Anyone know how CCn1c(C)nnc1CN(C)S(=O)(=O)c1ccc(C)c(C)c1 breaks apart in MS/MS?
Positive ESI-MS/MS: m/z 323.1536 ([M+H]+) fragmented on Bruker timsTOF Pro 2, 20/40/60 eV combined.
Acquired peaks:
# +++ [>30%]
105.0704 [C8H9+] 124.0873 [C6H10N3+] 323.1545 [C15H23N4O2S+]
# ++ [5-30%]
77.0392 [C6H5+] 79.0549 84.0561 [C3H6N3+] 97.0639 103.0548 [C8H7+] 125.0876 169.0322 [C8H9O2S+] 280.1118
# + [<5%]
112.0877 [C5H10N3+]
